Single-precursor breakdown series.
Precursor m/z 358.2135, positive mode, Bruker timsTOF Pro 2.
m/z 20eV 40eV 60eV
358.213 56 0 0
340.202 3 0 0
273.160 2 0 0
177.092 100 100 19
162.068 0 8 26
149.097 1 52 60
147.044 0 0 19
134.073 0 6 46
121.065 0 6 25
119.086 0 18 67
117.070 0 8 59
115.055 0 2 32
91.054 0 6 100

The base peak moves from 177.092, C11H13O2+, at the lowest energy to 91.054, C7H7+, at the highest.
ADDUCT: [M+H]+
FORMULA: C20H27N3O3
SMILES: CCn1ccnc1C1OCCC1NCc1cc(OC)cc2c1OC(C)C2
